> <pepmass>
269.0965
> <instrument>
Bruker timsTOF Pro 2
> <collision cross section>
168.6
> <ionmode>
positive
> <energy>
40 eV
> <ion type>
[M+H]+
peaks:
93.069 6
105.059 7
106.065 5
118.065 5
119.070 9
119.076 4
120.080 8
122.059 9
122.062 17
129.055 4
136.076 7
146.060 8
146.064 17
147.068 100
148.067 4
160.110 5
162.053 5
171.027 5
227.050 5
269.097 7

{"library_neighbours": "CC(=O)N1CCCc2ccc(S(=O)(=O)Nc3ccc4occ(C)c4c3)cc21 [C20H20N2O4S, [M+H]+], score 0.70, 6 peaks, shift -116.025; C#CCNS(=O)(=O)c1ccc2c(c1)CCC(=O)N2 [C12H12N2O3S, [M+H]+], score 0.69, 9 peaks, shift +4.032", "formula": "C12H16N2O3S", "rdbe": "6", "smiles": "CCCNS(=O)(=O)c1ccc2c(c1)CCC(=O)N2"}
